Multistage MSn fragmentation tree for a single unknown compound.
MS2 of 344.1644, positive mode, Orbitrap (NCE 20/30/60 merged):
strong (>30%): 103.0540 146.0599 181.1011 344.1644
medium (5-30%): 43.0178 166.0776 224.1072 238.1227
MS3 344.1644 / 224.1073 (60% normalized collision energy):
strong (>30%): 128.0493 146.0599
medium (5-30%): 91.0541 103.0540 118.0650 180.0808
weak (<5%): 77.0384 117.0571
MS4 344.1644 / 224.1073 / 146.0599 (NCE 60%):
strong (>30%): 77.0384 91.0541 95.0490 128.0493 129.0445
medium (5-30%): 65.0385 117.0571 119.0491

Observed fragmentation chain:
C23H22NO2+, minus C8H8O gives C15H14NO+, minus C6H6 gives C9H8NO+
Selected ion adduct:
[M+H]+
What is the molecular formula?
C23H21NO2
Give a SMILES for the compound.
CC(=O)c1cccc(NC(=O)C(C)(c2ccccc2)c2ccccc2)c1
Compound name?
N-(3-acetylphenyl)-2,2-diphenylpropanamide
